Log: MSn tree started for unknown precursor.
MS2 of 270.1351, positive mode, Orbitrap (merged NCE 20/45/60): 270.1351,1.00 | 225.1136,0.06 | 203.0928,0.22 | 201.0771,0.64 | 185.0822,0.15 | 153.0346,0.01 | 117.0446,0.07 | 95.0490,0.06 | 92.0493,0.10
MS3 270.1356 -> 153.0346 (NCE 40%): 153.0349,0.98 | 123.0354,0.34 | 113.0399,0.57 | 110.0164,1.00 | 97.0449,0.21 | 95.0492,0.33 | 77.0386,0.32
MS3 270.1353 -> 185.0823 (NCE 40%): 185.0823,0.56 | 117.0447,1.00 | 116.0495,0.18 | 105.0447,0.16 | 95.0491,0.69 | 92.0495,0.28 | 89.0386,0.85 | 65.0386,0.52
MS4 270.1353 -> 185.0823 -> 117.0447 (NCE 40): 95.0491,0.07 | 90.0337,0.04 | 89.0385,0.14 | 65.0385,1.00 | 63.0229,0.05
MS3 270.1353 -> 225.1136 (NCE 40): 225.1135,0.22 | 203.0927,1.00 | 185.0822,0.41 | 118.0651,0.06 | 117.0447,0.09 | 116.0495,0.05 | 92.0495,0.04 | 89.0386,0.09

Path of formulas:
C14H16N5O+ -(C4H7NO)-> C10H9N4+
C14H16N5O+ -(CH3NO)-> C13H13N4+
Question: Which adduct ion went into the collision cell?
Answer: [M+H]+
Question: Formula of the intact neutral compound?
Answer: C14H15N5O
Question: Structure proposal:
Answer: Cc1nc(NC(=O)C(C)(C)C#N)nn1-c1ccccc1
